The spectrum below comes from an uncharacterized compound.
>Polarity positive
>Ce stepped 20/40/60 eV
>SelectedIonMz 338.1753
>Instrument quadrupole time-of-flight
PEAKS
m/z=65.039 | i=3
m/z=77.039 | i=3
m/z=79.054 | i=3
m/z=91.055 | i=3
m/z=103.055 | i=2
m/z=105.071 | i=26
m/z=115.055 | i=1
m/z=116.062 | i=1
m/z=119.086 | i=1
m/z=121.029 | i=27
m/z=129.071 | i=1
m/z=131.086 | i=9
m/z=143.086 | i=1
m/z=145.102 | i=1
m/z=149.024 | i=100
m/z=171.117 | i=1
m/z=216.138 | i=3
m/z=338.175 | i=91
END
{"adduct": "[M+H]+", "fragments": "149.024 C8H5O3+, 131.086 C10H11+, 121.029 C7H5O2+, 105.071 C8H9+, 79.054 C6H7+", "diagnostic_ions": "91.055 = benzyl/tropylium, 77.039 = phenyl", "formula": "C21H23NO3", "rdbe": "11", "groups": "amide; benzene ring; piperidine", "smiles": "Cc1ccc(CC2CCCN(C(=O)c3ccc4c(c3)OCO4)C2)cc1", "name": "1-(1,3-dioxaindane-5-carbonyl)-3-[(4-methylphenyl)methyl]piperidine"}
